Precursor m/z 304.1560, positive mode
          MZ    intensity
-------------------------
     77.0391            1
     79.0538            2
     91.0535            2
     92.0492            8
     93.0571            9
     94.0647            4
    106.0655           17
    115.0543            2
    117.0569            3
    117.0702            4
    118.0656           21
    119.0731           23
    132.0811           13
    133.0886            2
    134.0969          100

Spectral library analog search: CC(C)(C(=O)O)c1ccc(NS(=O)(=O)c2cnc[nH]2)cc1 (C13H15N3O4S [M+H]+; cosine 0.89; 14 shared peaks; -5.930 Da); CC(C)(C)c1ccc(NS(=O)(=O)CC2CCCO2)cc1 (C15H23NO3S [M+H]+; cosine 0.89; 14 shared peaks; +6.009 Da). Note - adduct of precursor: [M+H-H2O]+. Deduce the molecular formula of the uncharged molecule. C18H19N5O. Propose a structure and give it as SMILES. CC(CNc1ccccc1)NC(=O)c1cc(-n2cccn2)ccn1. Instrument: Bruker timsTOF Pro 2. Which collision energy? 40 eV. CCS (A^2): 167.1.
